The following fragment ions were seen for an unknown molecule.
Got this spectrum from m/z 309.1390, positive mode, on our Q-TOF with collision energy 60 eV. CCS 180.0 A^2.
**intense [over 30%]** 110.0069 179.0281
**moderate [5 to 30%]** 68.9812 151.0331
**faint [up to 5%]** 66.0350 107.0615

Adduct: [M+H]+
Neutral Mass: 308.1307
Precursor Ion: C14H21N4O2S+
Fragments: 179.0281 C8H7N2OS+, 151.0331 C7H7N2S+, 66.0350 C4H4N+
Formula: C14H20N4O2S
Rdbe: 7
Groups: amide; alcohol; tertiary amine; piperazine; thiophene; pyrazole
Smiles: Cc1nn(C)c2sc(C(=O)N3CCN(CCO)CC3)cc12
